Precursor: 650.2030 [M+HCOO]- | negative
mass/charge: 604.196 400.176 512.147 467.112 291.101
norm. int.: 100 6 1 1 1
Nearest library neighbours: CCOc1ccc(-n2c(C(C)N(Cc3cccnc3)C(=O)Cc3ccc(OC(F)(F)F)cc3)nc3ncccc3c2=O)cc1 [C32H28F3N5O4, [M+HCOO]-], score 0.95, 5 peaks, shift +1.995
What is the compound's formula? C32H27F4N5O3
Major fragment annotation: 604.196 C32H26F4N5O3-
Anyone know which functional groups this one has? amide; benzene ring; pyridine; pyrimidine; trifluoromethyl; aryl fluoride
Structure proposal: CCOc1ccc(-n2c(C(C)N(Cc3cccnc3)C(=O)Cc3ccc(F)c(C(F)(F)F)c3)nc3ncccc3c2=O)cc1
Which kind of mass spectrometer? Orbitrap ID-X
Which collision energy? 20% (normalized)
